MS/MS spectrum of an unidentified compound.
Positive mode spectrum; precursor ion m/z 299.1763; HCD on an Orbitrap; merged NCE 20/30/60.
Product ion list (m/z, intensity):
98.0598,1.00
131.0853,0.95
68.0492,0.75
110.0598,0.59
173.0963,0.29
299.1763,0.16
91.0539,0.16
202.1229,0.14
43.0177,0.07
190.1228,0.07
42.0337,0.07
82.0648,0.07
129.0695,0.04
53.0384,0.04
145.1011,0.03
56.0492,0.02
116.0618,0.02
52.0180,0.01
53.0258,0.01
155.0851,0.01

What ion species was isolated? [M+H]+
Monoisotopic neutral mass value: 298.1681
What's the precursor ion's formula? C18H23N2O2+
Base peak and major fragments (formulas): 131.0853 C10H11+; 98.0598 C5H8NO+; 68.0492 C4H6N+
Which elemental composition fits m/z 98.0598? C5H8NO+
What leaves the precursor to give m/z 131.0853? C8H12N2O2
Which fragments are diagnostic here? 91.0539 = benzyl/tropylium
Molecular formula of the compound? C18H22N2O2
Sum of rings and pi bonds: 9
Can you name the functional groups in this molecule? amide; benzene ring
Output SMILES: Cc1noc(C)c1CNC(=O)CC1CCCc2ccccc21
